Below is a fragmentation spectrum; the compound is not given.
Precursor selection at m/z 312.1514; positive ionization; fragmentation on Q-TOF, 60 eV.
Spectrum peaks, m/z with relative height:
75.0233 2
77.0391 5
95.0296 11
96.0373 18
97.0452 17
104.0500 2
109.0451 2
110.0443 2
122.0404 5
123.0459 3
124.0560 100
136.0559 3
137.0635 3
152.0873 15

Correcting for [M+H]+, the parent compound comes out at 312.1514 - 1.0073 = 311.1441 Da.
28 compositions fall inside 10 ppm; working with C18H18FN3O (+2.4 ppm; RDBE 11).
Annotated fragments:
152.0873 C9H11FN+, loss of C9H8N2O
124.0560 C7H7FN+, loss of C11H12N2O
97.0452 C6H6F+, loss of C12H13N3O
96.0373 C6H5F+, loss of C12H14N3O
95.0296 C6H4F+, loss of C12H15N3O
Structural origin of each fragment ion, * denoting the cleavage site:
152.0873 *CN(CC)c1ccc(F)cc1
97.0452 *c1ccc(F)cc1
96.0373 *c1ccc(F)cc1
95.0296 *c1ccc(F)cc1
The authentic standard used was N-ethyl-4-fluoro-N-{[5-(2-methylphenyl)-1,3,4-oxadiazol-2-yl]methyl}aniline, C18H18FN3O, SMILES CCN(Cc1nnc(-c2ccccc2C)o1)c1ccc(F)cc1.
